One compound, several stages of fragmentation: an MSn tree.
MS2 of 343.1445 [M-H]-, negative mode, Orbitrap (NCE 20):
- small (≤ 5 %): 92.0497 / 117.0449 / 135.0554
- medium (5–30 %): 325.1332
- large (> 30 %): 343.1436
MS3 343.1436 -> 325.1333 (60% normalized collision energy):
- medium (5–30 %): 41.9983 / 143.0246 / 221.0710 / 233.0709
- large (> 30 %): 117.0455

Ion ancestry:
C22H19N2O2- -(H2O)-> C22H17N2O-
Formula: C22H20N2O2
Smiles: NC(=O)c1ccccc1NC(=O)c1ccccc1CCc1ccccc1
Name: N-(2-carbamoylphenyl)-2-phenethylbenzamide
